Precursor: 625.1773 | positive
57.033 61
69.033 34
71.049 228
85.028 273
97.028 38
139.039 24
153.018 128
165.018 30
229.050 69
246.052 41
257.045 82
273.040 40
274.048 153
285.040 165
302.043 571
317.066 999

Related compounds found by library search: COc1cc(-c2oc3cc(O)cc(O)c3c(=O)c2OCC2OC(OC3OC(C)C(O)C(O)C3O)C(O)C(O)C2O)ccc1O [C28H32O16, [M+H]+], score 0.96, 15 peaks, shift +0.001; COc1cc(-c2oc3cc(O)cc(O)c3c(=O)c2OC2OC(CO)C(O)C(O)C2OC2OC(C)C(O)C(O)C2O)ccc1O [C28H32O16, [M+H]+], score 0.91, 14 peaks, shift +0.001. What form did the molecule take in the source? [M+H]+. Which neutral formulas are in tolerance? C28H32O16 (+1.6 ppm), C30H36Cl2FN2O5P (-3.6 ppm), C27H33FN4O8S2 (-3.8 ppm), C23H30ClN10O7P (-4.0 ppm), C17H35Cl2F4N8O6P (-4.8 ppm); 518 CHNOPSFCl formulas within 5 ppm. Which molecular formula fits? C28H32O16. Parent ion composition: C28H33O16+. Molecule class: Flavonoid glycosides. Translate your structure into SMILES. COc1cc(-c2oc3cc(O)cc(O)c3c(=O)c2OC2OC(COC3OC(C)C(O)C(O)C3O)C(O)C(O)C2O)ccc1O. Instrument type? Orbitrap ID-X. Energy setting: NCE 60%.
